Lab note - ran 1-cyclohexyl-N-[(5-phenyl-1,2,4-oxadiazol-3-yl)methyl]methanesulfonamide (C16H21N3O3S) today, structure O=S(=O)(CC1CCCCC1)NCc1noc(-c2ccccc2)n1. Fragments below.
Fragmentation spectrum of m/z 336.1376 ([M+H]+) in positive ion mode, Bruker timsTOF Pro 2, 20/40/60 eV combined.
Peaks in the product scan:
69.0706 (4) = C5H9+
77.0392 (7) = C6H5+
95.0862 (37) = C7H11+
97.1020 (47) = C7H13+
105.0342 (37)
126.1283 (8)
147.0558 (4) = C8H7N2O+
175.0746 (3)
176.0825 (67) = C9H10N3O+
190.0909 (2) = C8H16NO2S+
222.0336 (11) = C9H8N3O2S+
336.1385 (100) = C16H22N3O3S+
CCS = 182.5
